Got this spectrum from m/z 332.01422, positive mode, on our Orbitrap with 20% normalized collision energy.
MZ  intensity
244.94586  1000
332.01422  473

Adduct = [M+H]+
Formula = C12H14INO2
Neutral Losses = C4H9NO (morpholine) to 244.94586
Rdbe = 6
Smiles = Cc1ccc(C(=O)N2CCOCC2)cc1I
